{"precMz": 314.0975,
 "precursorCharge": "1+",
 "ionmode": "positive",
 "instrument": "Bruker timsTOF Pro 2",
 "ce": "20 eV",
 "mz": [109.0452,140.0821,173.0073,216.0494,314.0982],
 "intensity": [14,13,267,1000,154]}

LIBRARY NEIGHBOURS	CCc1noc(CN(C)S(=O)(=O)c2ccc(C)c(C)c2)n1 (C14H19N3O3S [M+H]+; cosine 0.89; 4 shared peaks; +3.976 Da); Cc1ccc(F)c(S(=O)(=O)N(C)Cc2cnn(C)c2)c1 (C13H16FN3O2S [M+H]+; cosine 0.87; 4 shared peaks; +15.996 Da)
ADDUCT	[M+H]+
FORMULA	C13H16FN3O3S
FRAGMENTS	216.0494 C9H11FNO2S+; 173.0073 C7H6FO2S+
SMILES	CCc1noc(CN(C)S(=O)(=O)c2cc(C)ccc2F)n1
